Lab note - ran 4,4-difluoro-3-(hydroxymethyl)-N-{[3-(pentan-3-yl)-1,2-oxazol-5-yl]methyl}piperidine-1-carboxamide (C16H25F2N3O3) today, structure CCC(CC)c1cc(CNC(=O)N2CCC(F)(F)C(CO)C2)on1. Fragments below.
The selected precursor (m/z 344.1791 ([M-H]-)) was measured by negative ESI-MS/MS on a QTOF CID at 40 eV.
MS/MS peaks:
tall: [96.010]
medium: [80.050 [C5H6N-] / 92.050 [C6H6N-] / 100.057 [C5H7FN-] / 110.041 [C6H5FN-] / 110.062 / 112.056 [C6H7FN-] / 130.068 [C6H9FNO-]]
CCS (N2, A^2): 182.9
